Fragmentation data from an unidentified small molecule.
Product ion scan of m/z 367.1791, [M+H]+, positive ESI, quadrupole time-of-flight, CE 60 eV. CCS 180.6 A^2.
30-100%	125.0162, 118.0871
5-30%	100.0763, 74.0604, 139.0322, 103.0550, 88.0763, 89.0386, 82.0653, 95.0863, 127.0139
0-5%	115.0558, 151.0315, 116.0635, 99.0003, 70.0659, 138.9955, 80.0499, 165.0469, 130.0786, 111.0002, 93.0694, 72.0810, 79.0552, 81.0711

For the [M+H]+ case the neutral comes to 367.1791 - 1.0073 = 366.1718 Da.
Of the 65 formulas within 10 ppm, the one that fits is C19H27ClN2O3 (+2.2 ppm, RDBE 7).
Fragment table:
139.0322 C8H8Cl+, loss of C11H20N2O3
125.0162 C7H6Cl+, loss of C12H22N2O3; chlorobenzyl
118.0871 C5H12NO2+, loss of C14H16ClNO
103.0550 C8H7+, loss of C11H21ClN2O3
100.0763 C5H10NO+, loss of C14H18ClNO2; methylene-morpholinium
88.0763 C4H10NO+, loss of C15H18ClNO2
74.0604 C3H8NO+, loss of C16H20ClNO2
These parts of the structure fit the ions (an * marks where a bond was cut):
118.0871 *N1CCOC(CO)C1
100.0763 *CC1CN(*)CCO1
88.0763 *C1CN(*)CCO1
We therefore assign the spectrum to O=C(NCC1(c2cccc(Cl)c2)CCCCC1)N1CCOC(CO)C1, a compound of formula C19H27ClN2O3.
